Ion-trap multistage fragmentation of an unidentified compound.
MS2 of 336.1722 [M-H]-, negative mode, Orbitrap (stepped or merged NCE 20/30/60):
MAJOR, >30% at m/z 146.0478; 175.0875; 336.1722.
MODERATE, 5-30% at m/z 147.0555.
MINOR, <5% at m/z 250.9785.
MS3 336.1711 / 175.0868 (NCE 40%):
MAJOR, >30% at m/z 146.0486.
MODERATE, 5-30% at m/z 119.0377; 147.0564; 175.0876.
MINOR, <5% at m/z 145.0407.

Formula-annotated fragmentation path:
C20H22N3O2-, minus C10H11NO gives C10H11N2O-
FORMULA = C20H23N3O2
SMILES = CCN1C(=O)Cc2cc(NC(=O)NCCCc3ccccc3)ccc21
